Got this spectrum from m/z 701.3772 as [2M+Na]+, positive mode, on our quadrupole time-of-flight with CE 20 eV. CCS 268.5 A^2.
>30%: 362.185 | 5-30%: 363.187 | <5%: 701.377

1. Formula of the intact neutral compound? C20H25N3O2
2. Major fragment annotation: 362.185 C20H25N3NaO2+
